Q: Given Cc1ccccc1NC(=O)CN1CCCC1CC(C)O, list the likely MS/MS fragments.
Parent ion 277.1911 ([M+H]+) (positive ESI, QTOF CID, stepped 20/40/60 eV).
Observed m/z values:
82.065 144 C5H8N+
84.081 999 C5H10N+
91.055 23 C7H7+
95.086 36 C7H11+
120.081 97 C8H10N+
124.113 73 C8H14N+
142.123 294 C8H16NO+
217.135 129 C13H17N2O+
259.181 33 C16H23N2O+
277.192 608 C16H25N2O2+
Collision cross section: 166.1
